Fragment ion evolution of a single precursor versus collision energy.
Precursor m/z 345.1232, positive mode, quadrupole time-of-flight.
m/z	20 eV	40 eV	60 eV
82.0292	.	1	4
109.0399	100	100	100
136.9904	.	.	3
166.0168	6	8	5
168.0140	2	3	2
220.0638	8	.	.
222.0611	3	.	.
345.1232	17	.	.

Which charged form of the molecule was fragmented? [M+H]+
MS2 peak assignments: 109.0399 C5H5N2O+
Top-ranked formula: C16H17ClN6O
Structure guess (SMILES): Cn1cc(C(=O)NC2CCN(c3ncc(C#N)cc3Cl)CC2)cn1
